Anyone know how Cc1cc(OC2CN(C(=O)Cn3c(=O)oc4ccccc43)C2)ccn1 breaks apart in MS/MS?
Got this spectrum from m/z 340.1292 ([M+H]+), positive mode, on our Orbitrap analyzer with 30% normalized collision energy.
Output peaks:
mz_values = [68.0493,96.0442,110.0598,122.0599,148.0391,148.0755,175.0501,176.0342,285.0872,340.1286]
intensity_values = [0.08,0.02,1.00,0.02,0.91,0.05,0.02,0.22,0.03,0.38]
